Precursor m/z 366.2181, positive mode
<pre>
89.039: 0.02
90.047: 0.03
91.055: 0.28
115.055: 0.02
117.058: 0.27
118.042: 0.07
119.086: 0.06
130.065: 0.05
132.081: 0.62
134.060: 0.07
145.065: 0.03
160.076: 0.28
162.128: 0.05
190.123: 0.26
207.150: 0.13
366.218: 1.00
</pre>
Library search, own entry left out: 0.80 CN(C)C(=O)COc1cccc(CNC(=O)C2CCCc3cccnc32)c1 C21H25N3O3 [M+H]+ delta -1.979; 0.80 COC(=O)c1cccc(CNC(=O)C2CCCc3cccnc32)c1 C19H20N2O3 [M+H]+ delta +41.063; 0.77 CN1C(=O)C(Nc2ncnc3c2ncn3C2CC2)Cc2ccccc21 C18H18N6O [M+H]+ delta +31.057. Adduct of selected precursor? [M+H]+. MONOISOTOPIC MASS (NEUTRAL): 365.2103. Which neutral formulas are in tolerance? C17H30F3N3S (-1.2 ppm), C22H27N3O2 (+1.4 ppm), C20H32NO3P (-3.2 ppm); 35 CHNOPSFCl formulas within 10 ppm. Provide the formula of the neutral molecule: C22H27N3O2. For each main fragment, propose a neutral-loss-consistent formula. 190.123 C12H16NO+, 160.076 C10H10NO+, 132.081 C9H10N+, 117.058 C8H7N+, 91.055 C7H7+. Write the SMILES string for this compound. CCN(CC)C(=O)c1ccc(CNC(=O)C2CCCc3cccnc32)cc1. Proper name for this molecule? N-{[4-(diethylcarbamoyl)phenyl]methyl}-5,6,7,8-tetrahydroquinoline-8-carboxamide. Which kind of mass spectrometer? Bruker timsTOF Pro 2. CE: 20/40/60 eV combined. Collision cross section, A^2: 186.1.
